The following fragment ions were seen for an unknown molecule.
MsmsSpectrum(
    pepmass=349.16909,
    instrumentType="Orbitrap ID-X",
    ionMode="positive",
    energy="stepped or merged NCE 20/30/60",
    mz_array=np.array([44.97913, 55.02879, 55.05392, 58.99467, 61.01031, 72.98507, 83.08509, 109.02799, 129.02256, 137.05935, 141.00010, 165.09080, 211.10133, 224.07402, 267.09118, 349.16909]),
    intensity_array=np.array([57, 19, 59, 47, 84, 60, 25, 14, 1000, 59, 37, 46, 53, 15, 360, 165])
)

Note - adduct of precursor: [M+H]+. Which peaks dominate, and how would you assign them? 267.09118 C11H15N4O2S+, 211.10133 C9H15N4S+, 137.05935 C8H9O2+, 129.02256 C3H5N4S+, 61.01031 C2H5S+, 58.99467 C2H3S+, 55.05392 C4H7+, 44.97913 CHS+. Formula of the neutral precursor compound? C17H24N4O2S. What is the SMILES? CCOc1ccc(OCCSc2nnnn2C2CCCCC2)cc1.
